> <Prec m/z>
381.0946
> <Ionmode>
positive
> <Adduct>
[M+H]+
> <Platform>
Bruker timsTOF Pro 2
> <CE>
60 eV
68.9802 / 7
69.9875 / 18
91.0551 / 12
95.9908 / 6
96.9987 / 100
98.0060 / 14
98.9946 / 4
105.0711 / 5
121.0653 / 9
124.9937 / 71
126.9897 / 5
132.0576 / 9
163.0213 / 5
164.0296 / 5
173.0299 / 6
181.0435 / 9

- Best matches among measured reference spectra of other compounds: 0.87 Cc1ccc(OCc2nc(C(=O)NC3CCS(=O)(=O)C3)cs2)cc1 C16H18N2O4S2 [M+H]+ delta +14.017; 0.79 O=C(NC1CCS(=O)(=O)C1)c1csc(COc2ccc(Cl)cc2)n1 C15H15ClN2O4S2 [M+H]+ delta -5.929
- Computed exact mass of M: 380.0864
- Candidate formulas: C17H20N2O4S2 (+2.3 ppm), C23H15F3S (+7.0 ppm), C11H25O10PS (-8.6 ppm); 175 CHNOPSFCl formulas within 10 ppm
- What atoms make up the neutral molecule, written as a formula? C17H20N2O4S2
- Determine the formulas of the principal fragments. 124.9937 C5H3NOS+, 98.0060 C4H4NS+, 96.9987 C4H3NS+
- Functional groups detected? amide; sulfone; benzene ring; thiazole
- SMILES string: C1(N(C)C(=O)c2csc(COc3ccc(C)cc3)n2)CCS(=O)(=O)C1
